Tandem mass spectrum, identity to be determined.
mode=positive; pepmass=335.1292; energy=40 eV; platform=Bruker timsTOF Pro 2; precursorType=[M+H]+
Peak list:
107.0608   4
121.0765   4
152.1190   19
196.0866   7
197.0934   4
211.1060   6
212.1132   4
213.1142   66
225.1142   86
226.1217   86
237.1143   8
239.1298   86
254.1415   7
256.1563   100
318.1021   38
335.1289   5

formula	C14H18N6O2S
smiles	NS(=O)(=O)NCCNc1nc(-c2cccnc2)nc2c1CCC2
